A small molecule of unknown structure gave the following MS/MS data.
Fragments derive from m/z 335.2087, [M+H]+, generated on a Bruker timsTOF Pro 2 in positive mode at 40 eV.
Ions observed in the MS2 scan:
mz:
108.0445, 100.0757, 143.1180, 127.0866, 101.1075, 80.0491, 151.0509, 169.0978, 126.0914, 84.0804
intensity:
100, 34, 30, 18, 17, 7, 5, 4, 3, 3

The [M+H]+ assignment implies a neutral mass of 335.2087 - 1.0073 = 334.2014 Da.
Even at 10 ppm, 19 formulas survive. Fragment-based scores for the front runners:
C10H26N10OS +0.7 ppm, 100%
C17H26N4O3 +2.8 ppm, 100%
C11H27N8O2P +5.9 ppm, 98%
Rather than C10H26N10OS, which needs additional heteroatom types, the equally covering C17H26N4O3 is selected (+2.8 ppm, RDBE 7).
How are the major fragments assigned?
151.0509 C7H7N2O2+, loss of C10H20N2O
143.1180 C7H15N2O+, loss of C10H12N2O2
127.0866 C6H11N2O+, loss of C11H16N2O2
108.0445 C6H6NO+, loss of C11H21N3O2
101.1075 C5H13N2+, loss of C12H14N2O3
100.0757 C5H10NO+, loss of C12H17N3O2
80.0491 C5H6N+, loss of C12H21N3O3
Q: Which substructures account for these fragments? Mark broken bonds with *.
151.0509 *Oc1ncccc1CNC(*)=O
143.1180 *N1CCCN(C(C)=O)CC1
108.0445 *Cc1cccnc1O*
101.1075 *N1CCCN(*)CC1
Matched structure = 4-acetyl-N-{[2-(propan-2-yloxy)pyridin-3-yl]methyl}-1,4-diazepane-1-carboxamide, C17H26N4O3, CC(=O)N1CCCN(C(=O)NCc2cccnc2OC(C)C)CC1
